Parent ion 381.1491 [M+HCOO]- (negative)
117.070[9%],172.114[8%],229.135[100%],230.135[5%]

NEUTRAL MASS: 336.1508
FORMULA: C17H24N2O3S
SMILES: CN(CCS(C)(=O)=O)C(=O)NCC1CC12CCc1ccccc12
INSTRUMENT: Bruker timsTOF Pro 2
COLLISION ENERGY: stepped 20/40/60 eV
CCS: 191.3
